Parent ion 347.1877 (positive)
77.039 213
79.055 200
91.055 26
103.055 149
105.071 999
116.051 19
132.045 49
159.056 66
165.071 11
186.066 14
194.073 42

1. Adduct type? [M+H]+
2. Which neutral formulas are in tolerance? C12H29Cl2FN6 (-3.0 ppm), C21H22N4O (+3.1 ppm), C18H26N4OS (-6.7 ppm); 43 CHNOPSFCl formulas within 10 ppm
3. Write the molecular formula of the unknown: C21H22N4O
4. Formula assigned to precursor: C21H23N4O+
5. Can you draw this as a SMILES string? Cc1cccc(CN(C(=O)c2ccccc2Cn2cncn2)C2CC2)c1
6. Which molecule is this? N-cyclopropyl-N-[(3-methylphenyl)methyl]-2-[(1H-1,2,4-triazol-1-yl)methyl]benzamide
7. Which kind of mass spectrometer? Bruker timsTOF Pro 2
8. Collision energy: 60 eV
9. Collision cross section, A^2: 183.3
